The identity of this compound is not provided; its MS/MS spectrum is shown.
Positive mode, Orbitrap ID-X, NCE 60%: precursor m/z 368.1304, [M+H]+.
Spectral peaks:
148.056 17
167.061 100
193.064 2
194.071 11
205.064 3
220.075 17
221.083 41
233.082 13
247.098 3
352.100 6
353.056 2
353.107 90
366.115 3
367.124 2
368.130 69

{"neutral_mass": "367.1233", "precursor_ion": "C22H15FN5+", "fragments": "353.107 C21H12FN5+, 352.100 C21H11FN5+, 221.083 C13H9N4+, 220.075 C13H8N4+, 148.056 C9H7FN+", "neutral_losses": "CH3 (a methyl radical) to 353.107", "formula": "C22H14FN5", "rdbe": "18", "groups": "benzene ring, pyridine, indole, imidazole, aryl fluoride", "smiles": "Cc1[nH]c2ccc(F)cc2c1-c1nc2c3cccnc3c3ncccc3c2[nH]1"}
